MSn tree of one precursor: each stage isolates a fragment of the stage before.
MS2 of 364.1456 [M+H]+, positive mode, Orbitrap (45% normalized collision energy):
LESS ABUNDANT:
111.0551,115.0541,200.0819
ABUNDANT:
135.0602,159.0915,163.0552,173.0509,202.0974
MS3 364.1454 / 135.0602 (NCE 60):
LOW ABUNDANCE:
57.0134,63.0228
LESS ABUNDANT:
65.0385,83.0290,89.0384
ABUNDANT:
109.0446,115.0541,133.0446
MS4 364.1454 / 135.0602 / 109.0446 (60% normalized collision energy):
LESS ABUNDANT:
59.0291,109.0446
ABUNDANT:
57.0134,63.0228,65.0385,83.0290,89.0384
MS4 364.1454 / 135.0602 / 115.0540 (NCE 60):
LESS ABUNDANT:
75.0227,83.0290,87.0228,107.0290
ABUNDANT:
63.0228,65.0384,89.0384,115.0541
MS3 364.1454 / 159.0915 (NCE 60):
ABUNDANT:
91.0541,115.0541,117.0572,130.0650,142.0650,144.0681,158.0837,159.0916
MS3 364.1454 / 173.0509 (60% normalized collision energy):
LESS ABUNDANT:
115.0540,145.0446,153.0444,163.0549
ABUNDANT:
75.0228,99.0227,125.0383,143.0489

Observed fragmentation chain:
C21H19FN3O2+, minus C12H11N3O2 gives C9H8F+, minus C2H2 gives C7H6F+
C21H19FN3O2+, minus C12H11N3O2 gives C9H8F+, minus FH gives C9H7+
C21H19FN3O2+, minus C11H8FNO2 gives C10H11N2+
{"formula": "C21H18FN3O2", "smiles": "Cc1ccnc(Oc2ccc(NC(=O)C3CC3c3ccc(F)cc3)cc2)n1"}
